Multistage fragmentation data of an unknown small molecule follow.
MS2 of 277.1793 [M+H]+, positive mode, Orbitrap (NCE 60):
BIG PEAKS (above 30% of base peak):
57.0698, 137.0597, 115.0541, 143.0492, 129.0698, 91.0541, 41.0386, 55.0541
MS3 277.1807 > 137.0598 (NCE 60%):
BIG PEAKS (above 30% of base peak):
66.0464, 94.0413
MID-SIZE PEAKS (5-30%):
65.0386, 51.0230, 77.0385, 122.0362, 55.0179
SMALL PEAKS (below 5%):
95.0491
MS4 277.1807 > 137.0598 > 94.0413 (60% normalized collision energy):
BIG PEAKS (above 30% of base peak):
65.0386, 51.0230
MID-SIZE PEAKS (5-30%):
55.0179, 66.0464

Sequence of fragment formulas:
C17H25O3+ -(C9H16O)-> C8H9O2+ -(C2H3O)-> C6H6O+
formula	C17H24O3
class	Hydroxycinnamic acids and derivatives
smiles	CCCCCCCC(=O)C=Cc1ccc(O)c(OC)c1
